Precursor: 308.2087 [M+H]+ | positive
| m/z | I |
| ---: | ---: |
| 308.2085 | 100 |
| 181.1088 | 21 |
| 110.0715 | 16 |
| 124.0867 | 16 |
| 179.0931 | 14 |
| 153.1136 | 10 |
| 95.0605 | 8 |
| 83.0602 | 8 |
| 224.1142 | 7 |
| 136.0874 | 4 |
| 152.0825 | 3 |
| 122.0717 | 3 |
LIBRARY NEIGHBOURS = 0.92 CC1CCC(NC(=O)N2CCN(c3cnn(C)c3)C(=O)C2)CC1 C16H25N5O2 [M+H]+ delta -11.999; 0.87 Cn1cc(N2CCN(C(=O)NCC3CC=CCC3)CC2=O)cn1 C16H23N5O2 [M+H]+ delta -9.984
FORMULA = C15H25N5O2
FRAGMENTS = 224.1142 C9H14N5O2+; 181.1088 C8H13N4O+; 179.0931 C8H11N4O+; 153.1136 C7H13N4+; 124.0867 C6H10N3+; 110.0715 C5H8N3+; 95.0605 C5H7N2+; 83.0602 C4H7N2+
SMILES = CC(NC(=O)N1CCN(c2cnn(C)c2)C(=O)C1)C(C)(C)C
INSTRUMENT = Bruker timsTOF Pro 2
COLLISION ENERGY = stepped 20/40/60 eV
CCS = 185.4
